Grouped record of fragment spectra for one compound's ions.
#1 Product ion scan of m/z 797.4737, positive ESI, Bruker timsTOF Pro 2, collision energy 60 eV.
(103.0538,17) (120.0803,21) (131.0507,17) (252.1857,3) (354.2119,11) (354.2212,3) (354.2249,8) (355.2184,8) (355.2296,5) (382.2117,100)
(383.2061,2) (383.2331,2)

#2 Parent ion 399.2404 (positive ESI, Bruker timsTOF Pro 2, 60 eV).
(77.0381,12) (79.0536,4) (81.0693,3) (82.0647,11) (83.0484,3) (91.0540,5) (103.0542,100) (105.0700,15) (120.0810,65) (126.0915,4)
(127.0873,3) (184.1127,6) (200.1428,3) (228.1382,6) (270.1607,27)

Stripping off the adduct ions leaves 398.2332 from 797.4737 as [2M+H]+, 398.2331 from 399.2404 as [M+H]+.
1. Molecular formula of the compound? C22H30N4O3
2. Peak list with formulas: from the [M+H]+ precursor, 270.1607 C16H20N3O+, 120.0810 C8H10N+, 105.0700 C8H9+, 103.0542 C8H7+, 77.0381 C6H5+
3. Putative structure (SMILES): C1CC(c2noc(CC3CCN(C(=O)C(C)(N)c4ccccc4)CC3)n2)CCO1
4. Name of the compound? 2-amino-1-(4-{[3-(oxan-4-yl)-1,2,4-oxadiazol-5-yl]methyl}piperidin-1-yl)-2-phenylpropan-1-one
